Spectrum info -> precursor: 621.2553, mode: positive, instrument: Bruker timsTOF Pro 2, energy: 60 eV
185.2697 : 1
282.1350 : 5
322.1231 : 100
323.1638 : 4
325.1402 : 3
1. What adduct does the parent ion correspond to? [2M+Na]+
2. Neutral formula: C15H19F2NO3
3. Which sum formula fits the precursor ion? C30H38F4N2NaO6+
